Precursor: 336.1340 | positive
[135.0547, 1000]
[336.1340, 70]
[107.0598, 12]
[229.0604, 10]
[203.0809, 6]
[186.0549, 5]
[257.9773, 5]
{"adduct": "[M+H]+", "neutral_mass": "335.1270", "candidate_formulas": "C11H18F5N3O3 (-0.3 ppm), C19H17N3O3 (-0.8 ppm), C10H19FN7O3P (-1.1 ppm), C9H23F2N5O2S2 (+1.8 ppm); 26 CHNOPSFCl formulas within 5 ppm", "formula": "C19H17N3O3", "groups": "urea, benzene ring, furan", "smiles": "Cc1ccc(NC(=O)N2N=C(c3ccco3)CC2c2ccco2)cc1", "name": "3,5-di(2-furyl)-N-(4-methylphenyl)-4,5-dihydro-1H-pyrazole-1-carboxamide", "instrument": "Orbitrap ID-X", "collision_energy": "15% (normalized)"}
